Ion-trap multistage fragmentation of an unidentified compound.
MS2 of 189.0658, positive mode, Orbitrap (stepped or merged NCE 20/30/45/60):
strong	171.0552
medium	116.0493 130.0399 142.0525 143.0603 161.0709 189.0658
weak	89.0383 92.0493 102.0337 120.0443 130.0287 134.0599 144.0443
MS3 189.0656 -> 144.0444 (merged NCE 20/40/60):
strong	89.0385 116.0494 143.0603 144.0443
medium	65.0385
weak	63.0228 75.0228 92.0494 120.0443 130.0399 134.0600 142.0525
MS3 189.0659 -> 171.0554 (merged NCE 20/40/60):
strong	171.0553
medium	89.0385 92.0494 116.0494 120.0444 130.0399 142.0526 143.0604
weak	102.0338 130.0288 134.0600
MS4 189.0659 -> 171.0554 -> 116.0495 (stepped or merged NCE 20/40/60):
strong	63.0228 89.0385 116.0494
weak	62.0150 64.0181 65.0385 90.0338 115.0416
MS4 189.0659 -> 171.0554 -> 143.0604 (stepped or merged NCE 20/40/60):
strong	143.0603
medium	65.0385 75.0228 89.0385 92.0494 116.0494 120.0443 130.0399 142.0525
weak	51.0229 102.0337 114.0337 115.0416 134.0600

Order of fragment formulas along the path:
C10H9N2O2+ -(CH3NO)-> C9H6NO+
C10H9N2O2+ -(H2O)-> C10H7N2O+ -(C2HNO)-> C8H6N+
C10H9N2O2+ -(H2O)-> C10H7N2O+ -(CO)-> C9H7N2+
ADDUCT: [M+H]+
FORMULA: C10H8N2O2
SMILES: O=C(O)c1ccccc1-c1ncc[nH]1
NAME: 2-(1H-imidazol-2-yl)benzoic acid
